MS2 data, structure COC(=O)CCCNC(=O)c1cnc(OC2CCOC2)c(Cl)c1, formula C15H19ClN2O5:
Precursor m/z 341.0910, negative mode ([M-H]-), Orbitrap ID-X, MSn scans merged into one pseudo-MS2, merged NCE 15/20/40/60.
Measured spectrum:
41.998 16
52.019 2
82.030 33
84.045 15
110.025 4
126.983 14
127.991 100
154.978 10
168.022 2
181.989 2
194.001 3
203.046 7
221.012 5
238.015 3
309.065 85
341.091 12
